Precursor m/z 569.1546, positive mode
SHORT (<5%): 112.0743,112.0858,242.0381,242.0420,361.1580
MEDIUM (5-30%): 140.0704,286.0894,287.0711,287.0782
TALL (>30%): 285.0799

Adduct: [2M+H]+
Neutral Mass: 284.0728
Formula: C13H14ClFN2O2
Fragments: 285.0799 C13H15ClFN2O2+; 140.0704 C7H10NO2+; 112.0743 C6H10NO+
Groups: amide, lactam, benzene ring, aryl fluoride, aryl chloride
Name: N-(3-chloro-4-fluorophenyl)-1-methyl-6-oxopiperidine-3-carboxamide
Smiles: Clc1cc(NC(=O)C2CCC(=O)N(C)C2)ccc1F
Instrument: Bruker timsTOF Pro 2
Collision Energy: 40 eV
Ccs: 213.2
